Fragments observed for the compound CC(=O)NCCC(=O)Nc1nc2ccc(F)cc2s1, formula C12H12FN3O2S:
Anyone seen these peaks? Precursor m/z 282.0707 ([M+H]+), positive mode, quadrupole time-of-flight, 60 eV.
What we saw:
> 72.0441 19 = C3H6NO+
> 83.0289 43
> 98.0399 28
> 108.0251 3
> 110.0400 19
> 127.0015 97
> 128.9969 2
> 136.0428 15
> 142.0122 49
> 151.9975 3 = C7H3FNS+
> 154.0112 3 = C7H5FNS+
> 169.0231 100 = C7H6FN2S+
> 171.0188 5
